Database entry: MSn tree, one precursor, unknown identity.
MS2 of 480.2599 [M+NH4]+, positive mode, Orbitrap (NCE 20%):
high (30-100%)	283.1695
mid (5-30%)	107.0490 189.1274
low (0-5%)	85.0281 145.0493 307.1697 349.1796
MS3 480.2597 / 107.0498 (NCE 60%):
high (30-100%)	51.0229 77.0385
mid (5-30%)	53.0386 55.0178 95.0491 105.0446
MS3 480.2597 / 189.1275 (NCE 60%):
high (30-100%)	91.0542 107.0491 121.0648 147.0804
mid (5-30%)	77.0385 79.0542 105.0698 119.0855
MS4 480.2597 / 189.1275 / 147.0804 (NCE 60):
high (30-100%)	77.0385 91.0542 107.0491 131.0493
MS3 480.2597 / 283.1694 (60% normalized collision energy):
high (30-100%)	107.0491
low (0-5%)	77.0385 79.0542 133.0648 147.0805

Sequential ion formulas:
C25H38NO8+, minus C18H31NO7 gives C7H7O+
C25H38NO8+, minus C12H21NO7 gives C13H17O+, minus C3H6 gives C10H11O+
C25H38NO8+, minus C6H15NO6 gives C19H23O2+
Assigned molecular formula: C25H34O8
Chemical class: Diarylheptanoids / Linear diarylheptanoids
What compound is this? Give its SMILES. c1(CCC(CCCCc2ccc(O)cc2)OC2OC(CO)C(O)C(O)C2O)ccc(O)cc1
State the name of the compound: (2r,3r,4s,5s,6r)-2-[1,7-bis(4-hydroxyphenyl)heptan-3-yloxy]-6-(hydroxymethyl)oxane-3,4,5-triol
